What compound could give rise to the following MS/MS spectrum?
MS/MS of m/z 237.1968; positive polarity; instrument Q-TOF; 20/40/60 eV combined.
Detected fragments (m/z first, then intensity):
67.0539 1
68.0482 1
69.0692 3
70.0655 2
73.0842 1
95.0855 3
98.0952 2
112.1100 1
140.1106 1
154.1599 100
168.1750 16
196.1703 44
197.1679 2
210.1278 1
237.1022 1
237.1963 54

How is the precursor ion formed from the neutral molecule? [M+H-H2O]+
Give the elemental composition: C14H26N2O2
Structure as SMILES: CCC1(CC)CCCN(C(=O)CNC(C)=O)CC1
